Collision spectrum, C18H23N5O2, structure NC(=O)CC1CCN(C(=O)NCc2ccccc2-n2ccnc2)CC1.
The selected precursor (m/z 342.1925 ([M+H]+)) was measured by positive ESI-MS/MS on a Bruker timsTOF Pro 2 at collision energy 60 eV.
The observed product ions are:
strong (>30%): 200.0828 157.0765 156.0686 130.0658 82.0656
medium (5-30%): 126.0920 116.0498 103.0548
